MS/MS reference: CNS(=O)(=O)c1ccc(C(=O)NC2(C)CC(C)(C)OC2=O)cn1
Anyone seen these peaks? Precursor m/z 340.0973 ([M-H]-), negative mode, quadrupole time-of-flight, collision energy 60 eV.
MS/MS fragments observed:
63.9617/14%
93.9960/100%
132.0567/5%
147.0193/32%
171.0252/3%
183.0105/15%
183.0169/3%
197.0264/6%
Collision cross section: 190.5
